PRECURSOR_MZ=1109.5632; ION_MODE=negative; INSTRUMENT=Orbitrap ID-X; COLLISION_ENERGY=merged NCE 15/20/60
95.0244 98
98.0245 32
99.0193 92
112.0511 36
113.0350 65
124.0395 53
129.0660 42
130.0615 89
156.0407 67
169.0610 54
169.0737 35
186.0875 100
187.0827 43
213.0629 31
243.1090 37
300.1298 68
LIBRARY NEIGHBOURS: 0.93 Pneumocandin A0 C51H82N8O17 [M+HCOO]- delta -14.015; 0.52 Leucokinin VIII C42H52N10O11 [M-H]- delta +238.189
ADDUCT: [M+HCOO]-
NEUTRAL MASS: 1064.5641
FORMULA: C50H80N8O17
CLASS: Carboxylic acids and derivatives / Amino acids, peptides, and analogues
NP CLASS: Amino acids and Peptides; Oligopeptides
SMILES: CCC(C)CC(C)CCCCCCCCC(=O)NC1CC(O)C(O)NC(=O)C2C(O)CCN2C(=O)C(C(O)CC(N)=O)NC(=O)C(C(O)C(O)c2ccc(O)cc2)NC(=O)C2CC(O)CN2C(=O)C(C(C)O)NC1=O
NAME: Pneumocandin B0
MAIN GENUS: Glarea
